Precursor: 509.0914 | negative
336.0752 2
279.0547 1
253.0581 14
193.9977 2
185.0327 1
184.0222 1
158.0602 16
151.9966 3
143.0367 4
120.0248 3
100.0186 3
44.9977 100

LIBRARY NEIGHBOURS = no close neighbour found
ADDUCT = [M+HCOO]-
FORMULA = C21H16F4N4O2S
PRECURSOR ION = C22H17F4N4O4S-
GROUPS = amide; lactam; aniline nitrogen; nitrile; benzene ring; trifluoromethyl; aryl fluoride
SMILES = CNC(=O)c1ccc(N2C(=S)N(c3ccc(C#N)c(C(F)(F)F)c3)C(=O)C2(C)C)cc1F
NAME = Enzalutamide
INSTRUMENT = Orbitrap ID-X
COLLISION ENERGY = 60% (normalized)
